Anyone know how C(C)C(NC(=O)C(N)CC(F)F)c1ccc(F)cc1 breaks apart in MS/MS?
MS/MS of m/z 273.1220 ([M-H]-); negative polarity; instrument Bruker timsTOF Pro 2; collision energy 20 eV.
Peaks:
|M/Z|I|Annotation|
|:---|:---|:---|
|253.1148|100|C13H15F2N2O-|
|233.1089|75|C13H14FN2O-|
|96.0323|11|C4H4N2O-|
|178.0661|6||
|177.0588|5||
CCS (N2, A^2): 159.3
